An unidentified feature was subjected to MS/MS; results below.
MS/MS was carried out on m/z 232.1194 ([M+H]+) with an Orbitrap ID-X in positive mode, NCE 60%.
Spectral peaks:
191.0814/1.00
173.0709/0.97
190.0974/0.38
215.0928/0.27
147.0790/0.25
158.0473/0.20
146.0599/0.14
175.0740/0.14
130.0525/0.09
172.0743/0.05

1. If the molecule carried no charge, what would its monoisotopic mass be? 231.1120
2. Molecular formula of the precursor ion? C11H14N5O+
3. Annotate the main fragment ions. 215.0928 C11H11N4O+; 173.0709 C10H9N2O+; 172.0743 C9H8N4+; 158.0473 C9H6N2O+; 130.0525 C8H6N2+
4. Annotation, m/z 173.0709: C10H9N2O+
5. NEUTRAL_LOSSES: H3N (ammonia) to 215.0928
6. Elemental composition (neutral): C11H13N5O
7. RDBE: 8
8. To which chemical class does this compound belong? Benzodiazines
9. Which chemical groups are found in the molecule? methoxy; guanidine; benzene ring; pyrimidine
10. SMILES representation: COc1ccc2c(C)nc(N=C(N)N)nc2c1
11. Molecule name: MPO-IN-28
